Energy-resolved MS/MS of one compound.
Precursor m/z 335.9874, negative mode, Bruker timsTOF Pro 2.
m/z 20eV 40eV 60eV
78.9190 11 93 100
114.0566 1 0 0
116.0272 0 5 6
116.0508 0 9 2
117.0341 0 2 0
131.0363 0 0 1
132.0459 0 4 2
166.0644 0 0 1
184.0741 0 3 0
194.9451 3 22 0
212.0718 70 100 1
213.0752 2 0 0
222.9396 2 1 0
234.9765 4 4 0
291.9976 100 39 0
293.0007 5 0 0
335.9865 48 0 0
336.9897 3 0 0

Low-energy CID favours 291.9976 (C13H11BrNO2-), whereas high-energy CID favours 78.9190 (Br-).
{"adduct": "[M-H]-", "fragments": "291.9976 C13H11BrNO2-, 212.0718 C13H10NO2-, 194.9451 C8H4BrO-, 78.9190 Br-", "formula": "C14H12BrNO4", "smiles": "O=C(O)C1CCCN1C(=O)c1cc2cccc(Br)c2o1"}
